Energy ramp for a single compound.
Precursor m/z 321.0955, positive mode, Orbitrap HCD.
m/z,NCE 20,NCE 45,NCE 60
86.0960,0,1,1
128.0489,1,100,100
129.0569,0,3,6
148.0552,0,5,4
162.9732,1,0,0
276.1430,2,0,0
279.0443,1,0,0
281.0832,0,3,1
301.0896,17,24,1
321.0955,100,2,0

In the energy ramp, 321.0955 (C15H12F3N4O+) starts as the base peak and 128.0489 (C9H6N+) ends as it.
Ionized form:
[M+H]+
Exercise: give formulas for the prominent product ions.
301.0896 C15H11F2N4O+; 128.0489 C9H6N+
Which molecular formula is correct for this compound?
C15H11F3N4O
Q: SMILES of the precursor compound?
c1cc2ncccc2cc1C(=O)Nc1cn(C)nc1C(F)(F)F
